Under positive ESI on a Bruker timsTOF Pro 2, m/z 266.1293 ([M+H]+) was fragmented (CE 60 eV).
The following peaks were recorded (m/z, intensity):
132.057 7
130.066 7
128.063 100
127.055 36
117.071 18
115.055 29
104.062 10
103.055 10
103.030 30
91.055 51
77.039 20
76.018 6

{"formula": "C16H15N3O", "smiles": "N#Cc1ccc(N2CCc3ccccc3C2CO)nc1", "name": "6-[1-(hydroxymethyl)-1,2,3,4-tetrahydroisoquinolin-2-yl]pyridine-3-carbonitrile"}
